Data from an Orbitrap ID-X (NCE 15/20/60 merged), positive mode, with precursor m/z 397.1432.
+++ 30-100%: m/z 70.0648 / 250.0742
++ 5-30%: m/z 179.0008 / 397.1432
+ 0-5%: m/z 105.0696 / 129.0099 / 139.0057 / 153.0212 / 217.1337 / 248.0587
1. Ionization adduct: [M+H]+
2. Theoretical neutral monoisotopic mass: 396.1353
3. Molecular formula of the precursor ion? C21H22ClN4O2+
4. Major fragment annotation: 250.0742 C12H13ClN3O+, 179.0008 C8H4ClN2O+, 70.0648 C4H8N+
5. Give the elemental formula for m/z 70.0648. C4H8N+
6. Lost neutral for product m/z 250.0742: C9H9NO
7. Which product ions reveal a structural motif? 70.0648 = pyrrolinium (proline/pyrrolidine immonium)
8. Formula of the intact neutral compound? C21H21ClN4O2
9. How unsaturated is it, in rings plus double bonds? 13
10. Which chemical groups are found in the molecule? urea; benzene ring; pyrrolidine; aryl chloride
11. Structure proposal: O=C(NCCc1ccccc1)N1CCCC1c1nc(-c2cccc(Cl)c2)no1
12. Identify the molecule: 2-[3-(3-chlorophenyl)-1,2,4-oxadiazol-5-yl]-N-(2-phenylethyl)pyrrolidine-1-carboxamide
